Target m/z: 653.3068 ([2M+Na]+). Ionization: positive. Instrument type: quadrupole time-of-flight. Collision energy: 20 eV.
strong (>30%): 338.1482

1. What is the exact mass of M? 315.1583
2. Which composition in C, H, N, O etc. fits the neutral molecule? C17H21N3O3
